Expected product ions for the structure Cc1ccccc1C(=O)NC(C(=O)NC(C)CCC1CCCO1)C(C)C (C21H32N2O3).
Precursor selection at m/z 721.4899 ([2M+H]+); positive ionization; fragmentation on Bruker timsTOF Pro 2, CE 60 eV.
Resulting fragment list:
strong (>30%): 144.1384 [C8H18NO+] 119.0467 119.0494 [C8H7O+]
medium (5-30%): 218.1173 [C13H16NO2+] 127.1116 [C8H15O+] 71.0494 [C4H7O+] 109.1029 [C8H13+] 190.1231 [C12H16NO+]
weak (<5%): 85.0676 91.0536 [C7H7+]
